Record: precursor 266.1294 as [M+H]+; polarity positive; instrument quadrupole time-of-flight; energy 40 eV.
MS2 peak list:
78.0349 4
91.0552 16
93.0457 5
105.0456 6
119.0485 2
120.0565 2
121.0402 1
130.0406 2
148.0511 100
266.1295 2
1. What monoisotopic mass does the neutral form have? 265.1215
2. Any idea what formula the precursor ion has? C16H16N3O+
3. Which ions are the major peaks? 148.0511 C7H6N3O+, 91.0552 C7H7+
4. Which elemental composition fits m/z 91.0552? C7H7+
5. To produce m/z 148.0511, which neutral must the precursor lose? C9H10
6. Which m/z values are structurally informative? 91.0552 = benzyl/tropylium
7. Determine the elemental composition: C16H15N3O
8. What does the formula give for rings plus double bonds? 11
9. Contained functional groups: benzene ring, pyridine, pyrimidine
10. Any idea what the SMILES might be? O=c1c2ccncc2ncn1CCCc1ccccc1
